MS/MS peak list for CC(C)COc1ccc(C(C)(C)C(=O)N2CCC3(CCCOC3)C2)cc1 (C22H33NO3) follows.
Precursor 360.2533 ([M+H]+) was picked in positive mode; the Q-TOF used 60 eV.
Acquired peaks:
**MINOR [up to 5%]** 91.0550 [C7H7+]
**MODERATE [5 to 30%]** 95.0500 [C6H7O+],111.0811 [C7H11O+],77.0394 [C6H5+],79.0553 [C6H7+]
**MAJOR [over 30%]** 135.0812 [C9H11O+],107.0499 [C7H7O+],182.1549 [C11H20NO+]
Collision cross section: 194.2
